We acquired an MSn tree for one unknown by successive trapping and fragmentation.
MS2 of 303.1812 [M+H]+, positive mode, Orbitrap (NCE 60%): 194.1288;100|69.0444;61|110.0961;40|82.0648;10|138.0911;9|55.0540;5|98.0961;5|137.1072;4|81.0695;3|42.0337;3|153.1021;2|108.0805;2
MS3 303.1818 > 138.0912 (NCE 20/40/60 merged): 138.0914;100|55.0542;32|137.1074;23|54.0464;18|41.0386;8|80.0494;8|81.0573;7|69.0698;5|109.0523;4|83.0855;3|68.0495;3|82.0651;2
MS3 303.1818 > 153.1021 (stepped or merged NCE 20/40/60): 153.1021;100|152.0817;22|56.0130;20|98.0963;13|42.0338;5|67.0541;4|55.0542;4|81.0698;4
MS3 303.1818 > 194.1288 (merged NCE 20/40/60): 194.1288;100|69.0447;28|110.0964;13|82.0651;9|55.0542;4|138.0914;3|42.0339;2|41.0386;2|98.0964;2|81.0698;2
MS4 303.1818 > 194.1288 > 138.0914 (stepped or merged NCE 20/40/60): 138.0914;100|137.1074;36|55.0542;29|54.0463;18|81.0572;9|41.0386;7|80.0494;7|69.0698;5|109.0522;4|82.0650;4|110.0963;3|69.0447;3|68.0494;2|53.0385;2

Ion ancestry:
C16H23N4O2+ -(C8H11N3O)-> C8H12NO+
C16H23N4O2+ -(C8H10N2O)-> C8H13N2O+
C16H23N4O2+ -(C6H7NO)-> C10H16N3O+ -(C2H4N2)-> C8H12NO+
{"formula": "C16H22N4O2", "smiles": "Cc1cc(OCC2CCN(Cc3nc(C)no3)CC2)ccn1"}
